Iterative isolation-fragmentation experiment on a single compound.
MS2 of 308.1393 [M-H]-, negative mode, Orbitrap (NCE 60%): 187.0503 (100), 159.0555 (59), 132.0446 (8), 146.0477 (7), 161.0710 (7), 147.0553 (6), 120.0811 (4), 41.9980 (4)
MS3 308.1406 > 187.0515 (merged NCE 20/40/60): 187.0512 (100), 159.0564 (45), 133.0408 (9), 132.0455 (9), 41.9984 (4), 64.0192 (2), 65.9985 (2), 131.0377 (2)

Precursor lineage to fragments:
C18H18N3O2- -(C8H11N)-> C10H7N2O2-
- Suggest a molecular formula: C18H19N3O2
- Write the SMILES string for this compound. Cc1ccc(NC(=O)Cn2c(C)cc(C)c(C#N)c2=O)cc1C
